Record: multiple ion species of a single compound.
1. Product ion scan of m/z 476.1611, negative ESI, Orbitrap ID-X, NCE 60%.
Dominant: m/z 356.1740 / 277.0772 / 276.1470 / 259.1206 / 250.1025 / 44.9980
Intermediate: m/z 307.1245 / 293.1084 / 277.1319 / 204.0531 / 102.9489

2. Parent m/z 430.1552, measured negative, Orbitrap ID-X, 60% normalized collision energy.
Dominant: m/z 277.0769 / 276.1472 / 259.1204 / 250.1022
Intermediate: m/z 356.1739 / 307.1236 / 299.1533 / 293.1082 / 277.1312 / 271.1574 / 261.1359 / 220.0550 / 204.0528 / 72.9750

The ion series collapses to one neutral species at 431.1629 from 476.1611 as [M+HCOO]-; 431.1625 from 430.1552 as [M-H]-.
Formula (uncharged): C20H25N5O4S
Peak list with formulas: from the [M-H]- precursor, 307.1236 C14H19N4O2S-, 293.1082 C13H17N4O2S-, 261.1359 C13H17N4O2-, 259.1204 C13H15N4O2-, 72.9750 C2HOS-
Structure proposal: Cn1c(=O)c2c(SCC(=O)NCc3ccco3)nc(CC(C)(C)C)nc2n(C)c1=O
